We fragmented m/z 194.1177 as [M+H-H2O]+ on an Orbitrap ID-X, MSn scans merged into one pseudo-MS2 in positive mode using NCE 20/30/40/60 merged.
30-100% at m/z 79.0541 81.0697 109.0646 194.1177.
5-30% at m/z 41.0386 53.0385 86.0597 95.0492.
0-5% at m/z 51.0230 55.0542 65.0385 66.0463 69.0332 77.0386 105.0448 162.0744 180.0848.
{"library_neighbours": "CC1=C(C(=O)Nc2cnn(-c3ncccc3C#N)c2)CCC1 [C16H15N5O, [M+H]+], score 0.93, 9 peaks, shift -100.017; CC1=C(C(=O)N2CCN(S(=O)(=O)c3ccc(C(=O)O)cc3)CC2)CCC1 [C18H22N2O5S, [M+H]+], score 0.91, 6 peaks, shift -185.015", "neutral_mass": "211.1208", "formula": "C11H17NO3", "smiles": "O=C(O)C1CCCCC1N1CCCC1=O"}
